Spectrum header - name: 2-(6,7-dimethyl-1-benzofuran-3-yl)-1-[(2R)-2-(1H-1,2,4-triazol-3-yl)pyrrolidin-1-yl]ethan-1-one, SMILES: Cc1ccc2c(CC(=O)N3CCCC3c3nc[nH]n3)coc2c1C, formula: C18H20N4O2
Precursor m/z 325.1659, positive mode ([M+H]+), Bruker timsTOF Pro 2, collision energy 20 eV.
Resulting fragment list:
70.0654	2%
139.0980	85%
159.0806	7%
165.0764	2%
187.0756	100%
325.1665	39%
CCS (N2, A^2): 178.2
